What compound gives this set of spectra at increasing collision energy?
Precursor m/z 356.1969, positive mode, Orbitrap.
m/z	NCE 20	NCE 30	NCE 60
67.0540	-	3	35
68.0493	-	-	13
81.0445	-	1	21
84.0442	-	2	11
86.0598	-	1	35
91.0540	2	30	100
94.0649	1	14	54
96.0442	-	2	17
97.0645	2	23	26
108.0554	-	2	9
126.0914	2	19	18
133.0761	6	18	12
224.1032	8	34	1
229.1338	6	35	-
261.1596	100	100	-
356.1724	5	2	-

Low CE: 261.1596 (C15H21N2O2+) most intense. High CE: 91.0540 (C7H7+) most intense.
Which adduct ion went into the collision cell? [M+H]+
Which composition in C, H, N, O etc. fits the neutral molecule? C20H25N3O3
Best-matching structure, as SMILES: c1ccncc1OCC1CC(OC)CN1CC(=O)NCc1ccccc1
